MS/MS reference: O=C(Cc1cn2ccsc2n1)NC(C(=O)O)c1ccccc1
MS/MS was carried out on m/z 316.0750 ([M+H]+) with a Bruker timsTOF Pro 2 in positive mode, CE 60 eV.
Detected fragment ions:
[77.039,0.027] C6H5+
[79.055,0.057] C6H7+
[106.066,0.021] C7H8N+
[110.006,0.038]
[111.002,0.439]
[137.017,1.000] C6H5N2S+
[165.013,0.030] C7H5N2OS+
CCS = 175.3
